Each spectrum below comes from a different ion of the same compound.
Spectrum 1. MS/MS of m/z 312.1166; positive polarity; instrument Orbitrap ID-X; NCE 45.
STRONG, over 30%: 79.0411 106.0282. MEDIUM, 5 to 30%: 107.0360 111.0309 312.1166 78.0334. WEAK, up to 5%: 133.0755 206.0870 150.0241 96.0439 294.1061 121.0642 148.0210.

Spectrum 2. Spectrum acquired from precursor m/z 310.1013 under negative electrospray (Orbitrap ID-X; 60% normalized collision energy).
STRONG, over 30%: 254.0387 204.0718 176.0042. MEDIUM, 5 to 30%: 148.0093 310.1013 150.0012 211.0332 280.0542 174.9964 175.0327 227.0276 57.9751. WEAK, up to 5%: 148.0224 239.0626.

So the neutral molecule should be 311.1093 from 312.1166 as [M+H]+, 311.1086 from 310.1013 as [M-H]-.
Q: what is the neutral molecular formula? C17H17N3OS. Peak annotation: from the [M-H]- precursor, 254.0387 C13H8N3OS-, 211.0332 C12H7N2S-, 204.0718 C11H12N2S-, 176.0042 C8H4N2OS-, 148.0093 C7H4N2S-. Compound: N-(3-cyano-6-ethyl-4,5,6,7-tetrahydro-1-benzothiophen-2-yl)pyridine-4-carboxamide. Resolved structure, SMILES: s1c2c(c(C#N)c1NC(=O)c1ccncc1)CCC(CC)C2.
